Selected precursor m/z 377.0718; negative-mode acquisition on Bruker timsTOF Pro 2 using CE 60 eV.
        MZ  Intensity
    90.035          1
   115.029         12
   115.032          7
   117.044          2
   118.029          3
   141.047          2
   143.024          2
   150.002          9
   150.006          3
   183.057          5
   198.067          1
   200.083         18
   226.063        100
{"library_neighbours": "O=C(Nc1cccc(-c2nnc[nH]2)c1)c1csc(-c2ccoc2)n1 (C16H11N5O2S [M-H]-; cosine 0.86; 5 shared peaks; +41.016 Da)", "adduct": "[M-H]-", "neutral_mass": "378.0787", "formula": "C19H14N4O3S", "name": "2-(furan-2-yl)-N-[3-(4-methyl-6-oxo-1,6-dihydropyrimidin-2-yl)phenyl]-1,3-thiazole-4-carboxamide", "smiles": "Cc1cc(=O)[nH]c(-c2cccc(NC(=O)c3csc(-c4ccco4)n3)c2)n1"}
